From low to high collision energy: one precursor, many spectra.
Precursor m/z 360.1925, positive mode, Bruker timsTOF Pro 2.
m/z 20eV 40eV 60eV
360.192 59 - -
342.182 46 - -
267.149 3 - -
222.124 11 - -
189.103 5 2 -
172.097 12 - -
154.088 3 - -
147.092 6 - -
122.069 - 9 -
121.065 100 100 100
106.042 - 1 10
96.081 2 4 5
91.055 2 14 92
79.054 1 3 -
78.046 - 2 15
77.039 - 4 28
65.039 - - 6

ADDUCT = [M+H]+
FRAGMENTS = 342.182 C19H24N3O3+; 222.124 C11H16N3O2+; 172.097 C8H14NO3+; 121.065 C8H9O+; 91.055 C7H7+; 78.046 C6H6+; 77.039 C6H5+
FORMULA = C19H25N3O4
SMILES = COc1cccc(COCC(=O)NC2CC(Cn3cccn3)CC2O)c1
NAME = rac-N-[(1R,2R)-2-hydroxy-4-[(1H-pyrazol-1-yl)methyl]cyclopentyl]-2-[(3-methoxyphenyl)methoxy]acetamide
